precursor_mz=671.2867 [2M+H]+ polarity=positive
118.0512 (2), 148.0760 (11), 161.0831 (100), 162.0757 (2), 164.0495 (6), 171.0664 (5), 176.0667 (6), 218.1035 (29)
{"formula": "C18H17N5O2", "rdbe": "13", "groups": "amide, benzene ring", "smiles": "O=C(Cc1ccccc1)NCC(=O)Nc1ccc(-c2nnc[nH]2)cc1", "name": "2-phenyl-N-({[4-(4H-1,2,4-triazol-3-yl)phenyl]carbamoyl}methyl)acetamide", "instrument": "Bruker timsTOF Pro 2", "collision_energy": "60 eV", "ccs": "256.3"}
